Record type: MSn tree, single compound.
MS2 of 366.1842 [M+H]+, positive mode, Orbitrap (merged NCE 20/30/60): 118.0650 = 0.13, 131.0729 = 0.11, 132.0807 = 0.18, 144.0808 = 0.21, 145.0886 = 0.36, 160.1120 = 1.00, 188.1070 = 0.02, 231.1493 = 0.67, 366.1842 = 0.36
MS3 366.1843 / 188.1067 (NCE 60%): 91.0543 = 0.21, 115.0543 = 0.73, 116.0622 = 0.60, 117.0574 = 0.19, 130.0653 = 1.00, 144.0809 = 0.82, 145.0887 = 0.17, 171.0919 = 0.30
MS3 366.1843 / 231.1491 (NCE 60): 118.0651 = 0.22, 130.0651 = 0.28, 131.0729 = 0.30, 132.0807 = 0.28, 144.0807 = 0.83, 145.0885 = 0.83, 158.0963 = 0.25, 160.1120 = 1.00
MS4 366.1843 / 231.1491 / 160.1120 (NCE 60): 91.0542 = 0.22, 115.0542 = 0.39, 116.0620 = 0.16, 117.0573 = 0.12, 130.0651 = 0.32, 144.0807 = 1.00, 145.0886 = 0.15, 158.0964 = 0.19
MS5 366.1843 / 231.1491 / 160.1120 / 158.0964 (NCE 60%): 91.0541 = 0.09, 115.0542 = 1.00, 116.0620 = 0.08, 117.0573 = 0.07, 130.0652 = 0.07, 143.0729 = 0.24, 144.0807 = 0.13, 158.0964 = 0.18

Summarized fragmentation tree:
C18H28N3O3S+, minus C6H14N2O2S gives C12H14NO+
C18H28N3O3S+, minus C4H9NO2S gives C14H19N2O+, minus C3H5NO gives C11H14N+, minus H2 gives C11H12N+
formula: C18H27N3O3S
smiles: S1(=O)(=O)CCN(CCNC(=O)C2(c3ccc(N(C)C)cc3)CC2)CC1
